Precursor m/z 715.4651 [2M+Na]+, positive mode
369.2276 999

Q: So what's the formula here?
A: C19H30N4O2
Q: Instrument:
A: Bruker timsTOF Pro 2
Q: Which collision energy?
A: 20 eV
Q: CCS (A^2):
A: 275.6
